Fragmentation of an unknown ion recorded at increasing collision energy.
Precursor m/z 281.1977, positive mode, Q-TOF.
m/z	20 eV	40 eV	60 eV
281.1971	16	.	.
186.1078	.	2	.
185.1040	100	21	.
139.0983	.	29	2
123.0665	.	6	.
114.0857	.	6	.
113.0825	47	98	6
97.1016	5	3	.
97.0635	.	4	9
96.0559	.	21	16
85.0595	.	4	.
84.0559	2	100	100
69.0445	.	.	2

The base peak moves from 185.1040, C7H13N4O2+, at the lowest energy to 84.0559, C3H6N3+, at the highest.
Question: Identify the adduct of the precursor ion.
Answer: [M+H]+
Question: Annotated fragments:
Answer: 185.1040 C7H13N4O2+, 139.0983 C6H11N4+, 113.0825 C4H9N4+, 96.0559 C4H6N3+, 84.0559 C3H6N3+
Question: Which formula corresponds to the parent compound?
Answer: C14H24N4O2
Question: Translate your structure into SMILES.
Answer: CC(OC1CCCCCC1)C(=O)NCc1nncn1C
